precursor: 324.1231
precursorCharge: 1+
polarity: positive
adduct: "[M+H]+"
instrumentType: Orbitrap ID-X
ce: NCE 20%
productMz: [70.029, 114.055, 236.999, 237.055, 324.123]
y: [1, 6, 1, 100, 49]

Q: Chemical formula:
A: C19H17NO4
Q: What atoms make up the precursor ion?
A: C19H18NO4+
Q: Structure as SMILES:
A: O=C(c1c(-c2ccccc2)oc2ccc(O)cc12)N1CCOCC1
